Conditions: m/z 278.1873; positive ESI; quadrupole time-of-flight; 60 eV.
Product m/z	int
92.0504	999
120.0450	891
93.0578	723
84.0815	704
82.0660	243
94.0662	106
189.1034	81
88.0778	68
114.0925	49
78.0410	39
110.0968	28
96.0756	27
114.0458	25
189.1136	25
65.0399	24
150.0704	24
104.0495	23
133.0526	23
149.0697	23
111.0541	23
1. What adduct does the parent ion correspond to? [M+H]+
2. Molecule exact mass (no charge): 277.1790
3. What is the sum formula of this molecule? C15H23N3O2
4. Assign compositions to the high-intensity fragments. 120.0450 C7H6NO+, 93.0578 C6H7N+, 92.0504 C6H6N+, 84.0815 C5H10N+, 82.0660 C5H8N+
5. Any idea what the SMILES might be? c1ccc(CC(=O)N2CCC(N(C)CCO)C2C)cn1
6. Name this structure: 1-[(2R,3R)-3-[(2-hydroxyethyl)(methyl)amino]-2-methylpyrrolidin-1-yl]-2-(pyridin-3-yl)ethan-1-one
